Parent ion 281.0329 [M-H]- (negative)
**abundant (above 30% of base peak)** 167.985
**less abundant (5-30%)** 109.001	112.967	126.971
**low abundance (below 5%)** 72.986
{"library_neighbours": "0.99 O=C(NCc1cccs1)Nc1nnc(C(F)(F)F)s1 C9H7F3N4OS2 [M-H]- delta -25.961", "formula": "C8H9F3N4O2S", "smiles": "O=C(Nc1nnc(C(F)(F)F)s1)NC1CC(O)C1", "name": "3-[(1s,3s)-3-hydroxycyclobutyl]-1-[5-(trifluoromethyl)-1,3,4-thiadiazol-2-yl]urea", "instrument": "Bruker timsTOF Pro 2", "collision_energy": "40 eV", "ccs": "153.2"}
